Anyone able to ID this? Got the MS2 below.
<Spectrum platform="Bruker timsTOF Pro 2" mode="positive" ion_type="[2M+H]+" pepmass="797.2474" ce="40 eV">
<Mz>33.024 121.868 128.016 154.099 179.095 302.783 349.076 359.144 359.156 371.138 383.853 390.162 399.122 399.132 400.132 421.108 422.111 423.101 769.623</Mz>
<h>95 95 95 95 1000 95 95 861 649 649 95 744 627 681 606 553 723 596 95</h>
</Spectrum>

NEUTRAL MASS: 398.1213
PRECURSOR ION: C40H39F2N8O4S2+
FORMULA: C20H19FN4O2S
RDBE: 13
GROUPS: amide; lactam; benzene ring; piperazine; thiophene; pyrazole; aryl fluoride
SMILES: Cc1sc(C(=O)N2CCN(c3cnn(C)c3)C(=O)C2)cc1-c1ccc(F)cc1
